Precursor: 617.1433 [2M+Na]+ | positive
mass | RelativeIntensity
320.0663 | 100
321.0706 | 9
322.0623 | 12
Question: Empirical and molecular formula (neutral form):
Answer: C14H16ClNO4
Question: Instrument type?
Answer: Bruker timsTOF Pro 2
Question: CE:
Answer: 20 eV
Question: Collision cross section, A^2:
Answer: 226.6
